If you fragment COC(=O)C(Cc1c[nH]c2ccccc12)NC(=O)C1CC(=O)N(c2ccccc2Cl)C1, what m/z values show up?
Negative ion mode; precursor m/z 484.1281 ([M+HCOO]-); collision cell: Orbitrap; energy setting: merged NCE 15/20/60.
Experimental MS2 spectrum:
95.0130;20.0 "C5H3O2-", 98.0238;33.8 "C4H4NO2-", 110.0237;12.1 "C5H4NO2-", 116.0496;29.0 "C8H6N-", 124.0394;13.0 "C6H6NO2-", 127.0866;22.1, 138.0185;100.0, 167.0814;12.7 "C8H11N2O2-", 170.0445;73.0 "C7H8NO4-", 228.1125;22.3, 277.0363;13.9, 299.1016;46.0, 309.0625;27.4 "C14H14ClN2O4-", 310.1179;10.0, 438.1210;27.9 "C23H21ClN3O4-"
